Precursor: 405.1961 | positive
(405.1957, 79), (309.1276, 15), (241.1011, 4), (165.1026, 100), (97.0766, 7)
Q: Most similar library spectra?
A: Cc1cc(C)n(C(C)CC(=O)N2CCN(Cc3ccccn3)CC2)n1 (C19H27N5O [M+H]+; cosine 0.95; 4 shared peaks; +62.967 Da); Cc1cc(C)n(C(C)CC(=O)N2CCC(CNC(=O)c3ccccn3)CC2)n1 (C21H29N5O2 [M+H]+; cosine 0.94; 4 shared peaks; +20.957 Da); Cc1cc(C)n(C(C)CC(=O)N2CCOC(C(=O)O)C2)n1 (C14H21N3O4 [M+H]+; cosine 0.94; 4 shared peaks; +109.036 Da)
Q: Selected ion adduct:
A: [M+H]+
Q: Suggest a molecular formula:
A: C20H28N4O3S
Q: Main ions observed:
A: 309.1276 C15H21N2O3S+, 165.1026 C9H13N2O+, 97.0766 C5H9N2+
Q: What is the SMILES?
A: Cc1ccc(S(=O)(=O)N2CCN(C(=O)CC(C)n3nc(C)cc3C)CC2)cc1
Q: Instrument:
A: Bruker timsTOF Pro 2
Q: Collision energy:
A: 20 eV
Q: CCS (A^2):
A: 192.0
